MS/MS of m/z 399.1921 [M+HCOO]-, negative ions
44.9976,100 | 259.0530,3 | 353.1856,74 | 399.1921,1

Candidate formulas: C21H26N2O3 (-1.3 ppm), C15H27N6O2P (+1.7 ppm), C13H28ClFN6O2 (-2.1 ppm), C16H35ClN2S2 (+2.5 ppm); 21 CHNOPSFCl formulas within 5 ppm. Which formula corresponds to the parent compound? C21H26N2O3. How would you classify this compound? Alkaloids and derivatives / Yohimbine alkaloids. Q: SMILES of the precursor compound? COC(=O)C1C(O)CCC2CN3CCc4c([nH]c5ccccc45)C3CC21. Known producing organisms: Catharanthus roseus, Rauvolfia serpentina, Uncaria callophylla, among others. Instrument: Orbitrap ID-X. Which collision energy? NCE 15.
